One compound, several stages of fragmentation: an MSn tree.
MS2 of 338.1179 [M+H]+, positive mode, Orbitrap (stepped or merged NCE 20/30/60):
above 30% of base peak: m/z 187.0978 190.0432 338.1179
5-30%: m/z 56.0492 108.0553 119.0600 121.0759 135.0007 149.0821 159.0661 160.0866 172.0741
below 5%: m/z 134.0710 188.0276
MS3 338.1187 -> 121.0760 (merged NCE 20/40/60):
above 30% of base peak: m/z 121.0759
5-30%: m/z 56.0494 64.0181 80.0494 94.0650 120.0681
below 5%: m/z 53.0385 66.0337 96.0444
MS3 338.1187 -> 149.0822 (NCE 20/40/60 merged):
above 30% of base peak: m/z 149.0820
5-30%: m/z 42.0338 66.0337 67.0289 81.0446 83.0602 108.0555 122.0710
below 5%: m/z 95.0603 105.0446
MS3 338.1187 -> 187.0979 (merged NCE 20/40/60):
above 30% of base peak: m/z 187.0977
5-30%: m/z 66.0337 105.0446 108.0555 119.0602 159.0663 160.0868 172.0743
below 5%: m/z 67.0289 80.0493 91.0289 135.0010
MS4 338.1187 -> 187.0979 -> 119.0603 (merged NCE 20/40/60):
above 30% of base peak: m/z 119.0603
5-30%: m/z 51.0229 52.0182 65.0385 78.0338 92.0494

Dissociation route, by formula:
C16H16N7S+ -(C9H7N3S)-> C7H9N4+
C16H16N7S+ -(C6H5N3S)-> C10H11N4+
- So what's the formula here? C16H15N7S
- SMILES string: Cc1cc(NC2CN(c3ncnc4ccsc34)C2)n2nccc2n1
